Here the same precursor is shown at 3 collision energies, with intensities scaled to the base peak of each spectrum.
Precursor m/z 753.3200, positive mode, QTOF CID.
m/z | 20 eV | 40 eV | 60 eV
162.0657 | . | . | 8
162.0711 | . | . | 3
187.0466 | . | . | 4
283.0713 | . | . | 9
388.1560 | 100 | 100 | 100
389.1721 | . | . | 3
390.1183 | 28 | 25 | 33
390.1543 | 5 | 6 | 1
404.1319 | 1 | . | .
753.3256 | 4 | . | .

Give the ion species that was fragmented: [2M+Na]+. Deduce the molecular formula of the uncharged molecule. C19H27NO4S. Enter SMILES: c1(C(=O)N2CCC(OCC3CC3)CC2)ccc(CC)c(S(C)(=O)=O)c1. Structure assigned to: 4-(cyclopropylmethoxy)-1-(4-ethyl-3-methanesulfonylbenzoyl)piperidine.
